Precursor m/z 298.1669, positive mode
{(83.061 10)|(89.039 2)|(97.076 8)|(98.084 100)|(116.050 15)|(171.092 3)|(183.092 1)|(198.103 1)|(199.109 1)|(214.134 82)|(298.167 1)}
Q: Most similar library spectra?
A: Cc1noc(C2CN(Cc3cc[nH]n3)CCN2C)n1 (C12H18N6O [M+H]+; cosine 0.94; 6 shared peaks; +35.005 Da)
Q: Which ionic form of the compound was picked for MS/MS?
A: [M+H]+
Q: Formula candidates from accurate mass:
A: C16H19N5O (+2.2 ppm), C12H24FNO6 (+2.9 ppm), C10H24ClN5O3 (+9.6 ppm); 19 CHNOPSFCl formulas within 10 ppm
Q: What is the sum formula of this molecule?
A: C16H19N5O
Q: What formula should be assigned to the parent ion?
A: C16H20N5O+
Q: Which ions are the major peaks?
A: 214.134 C13H16N3+, 171.092 C11H11N2+, 116.050 C8H6N+, 98.084 C5H10N2+, 97.076 C5H9N2+, 83.061 C4H7N2+
Q: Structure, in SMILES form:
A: C(c1ccccc1C#N)N1CCN(C)C(c2nc(C)no2)C1
Q: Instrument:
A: Bruker timsTOF Pro 2
Q: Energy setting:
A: 20/40/60 eV combined
Q: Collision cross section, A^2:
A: 166.2
